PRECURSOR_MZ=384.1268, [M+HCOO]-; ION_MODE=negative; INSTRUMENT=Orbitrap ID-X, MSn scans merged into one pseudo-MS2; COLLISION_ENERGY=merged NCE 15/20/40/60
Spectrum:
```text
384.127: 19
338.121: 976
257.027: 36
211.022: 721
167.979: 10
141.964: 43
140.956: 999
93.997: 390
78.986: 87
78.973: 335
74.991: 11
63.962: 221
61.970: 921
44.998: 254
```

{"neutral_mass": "339.1286", "precursor_ion": "C13H26N3O6S2-", "fragments": "338.121 C12H24N3O4S2-, 211.022 C5H11N2O3S2-, 140.956 CH3NO3S2-, 63.962 O2S-, 61.970 NOS-", "neutral_losses": "CH2O2 (formic acid from the adduct) to 338.121", "formula": "C12H25N3O4S2", "rdbe": "2", "groups": "sulfonamide; urea", "smiles": "O=S(C)(=O)N=S1(=O)CCN(C(=O)NCC(C)(C)CC)CC1"}
